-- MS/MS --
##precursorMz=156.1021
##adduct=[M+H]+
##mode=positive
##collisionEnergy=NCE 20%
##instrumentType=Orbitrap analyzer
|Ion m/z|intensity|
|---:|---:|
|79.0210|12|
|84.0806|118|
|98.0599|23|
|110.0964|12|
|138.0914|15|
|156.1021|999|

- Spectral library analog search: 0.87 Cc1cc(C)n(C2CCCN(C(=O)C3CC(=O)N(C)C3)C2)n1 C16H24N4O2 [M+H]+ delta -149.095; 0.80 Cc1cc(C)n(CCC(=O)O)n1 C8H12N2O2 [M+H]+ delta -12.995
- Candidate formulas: C8H13NO2 (+1.3 ppm)
- Composition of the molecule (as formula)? C8H13NO2
- Main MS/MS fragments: 84.0806 C5H10N+
- For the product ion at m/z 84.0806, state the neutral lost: C3H4O2
- What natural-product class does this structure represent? Alkaloids / Ornithine alkaloids
- Annotated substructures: alcohol, tertiary amine, piperidine, morpholine, pyrrolidine, epoxide
- Enter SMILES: C12CC(O)CC(C3OC31)N2C
- Compound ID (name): Scopine
- Which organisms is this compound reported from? Datura stramonium, Anthocercis myosotidea
